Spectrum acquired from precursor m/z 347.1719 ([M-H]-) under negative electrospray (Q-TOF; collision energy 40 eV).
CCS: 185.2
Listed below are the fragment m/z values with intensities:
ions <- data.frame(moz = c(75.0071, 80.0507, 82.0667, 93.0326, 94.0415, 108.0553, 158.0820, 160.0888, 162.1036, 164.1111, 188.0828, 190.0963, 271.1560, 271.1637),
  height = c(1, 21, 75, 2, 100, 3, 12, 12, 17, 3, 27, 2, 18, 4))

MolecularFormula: C17H24N4O4. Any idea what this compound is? 2-(methoxymethyl)-1-[1-(pyrazin-2-yl)piperidine-4-carbonyl]pyrrolidine-2-carboxylic acid. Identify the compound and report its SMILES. COCC1(C(=O)O)CCCN1C(=O)C1CCN(c2cnccn2)CC1.
